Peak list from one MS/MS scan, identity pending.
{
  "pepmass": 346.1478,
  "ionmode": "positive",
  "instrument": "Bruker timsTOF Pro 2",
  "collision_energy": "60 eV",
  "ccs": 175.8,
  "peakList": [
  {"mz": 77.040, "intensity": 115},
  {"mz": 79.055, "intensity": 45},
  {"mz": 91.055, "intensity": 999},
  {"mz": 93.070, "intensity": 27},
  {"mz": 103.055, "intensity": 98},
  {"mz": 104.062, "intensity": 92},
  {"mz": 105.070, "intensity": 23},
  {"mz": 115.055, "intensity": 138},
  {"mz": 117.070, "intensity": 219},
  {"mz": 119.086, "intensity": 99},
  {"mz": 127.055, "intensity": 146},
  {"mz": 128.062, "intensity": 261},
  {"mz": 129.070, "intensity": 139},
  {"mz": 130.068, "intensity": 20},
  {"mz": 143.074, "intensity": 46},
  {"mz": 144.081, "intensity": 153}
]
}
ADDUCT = [M+H]+
FORMULA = C19H23NO3S
SMILES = CC(C)c1ccc(S(=O)(=O)N2CC(O)CC2c2ccccc2)cc1
NAME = 5-phenyl-1-[4-(propan-2-yl)benzenesulfonyl]pyrrolidin-3-ol
